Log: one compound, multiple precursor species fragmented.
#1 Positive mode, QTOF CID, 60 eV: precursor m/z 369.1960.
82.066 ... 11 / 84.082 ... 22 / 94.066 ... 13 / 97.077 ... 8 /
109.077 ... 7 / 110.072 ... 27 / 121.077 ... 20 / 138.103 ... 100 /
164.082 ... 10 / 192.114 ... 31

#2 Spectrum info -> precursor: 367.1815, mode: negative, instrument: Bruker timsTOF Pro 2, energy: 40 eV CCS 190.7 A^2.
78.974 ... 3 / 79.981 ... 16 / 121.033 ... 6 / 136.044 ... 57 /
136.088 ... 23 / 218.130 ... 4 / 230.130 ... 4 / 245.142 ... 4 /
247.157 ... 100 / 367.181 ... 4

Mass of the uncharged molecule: 368.1887 from 369.1960 as [M+H]+, 368.1888 from 367.1815 as [M-H]-.
formula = C17H28N4O3S
fragments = from the [M+H]+ precursor, 192.114 C10H14N3O+, 138.103 C7H12N3+, 121.077 C7H9N2+, 110.072 C5H8N3+, 84.082 C5H10N+
name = 1-(butane-1-sulfonyl)-N-{2-methyl-2H,4H,5H,6H-cyclopenta[c]pyrazol-3-yl}piperidine-4-carboxamide
smiles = CCCCS(=O)(=O)N1CCC(C(=O)Nc2c3c(nn2C)CCC3)CC1
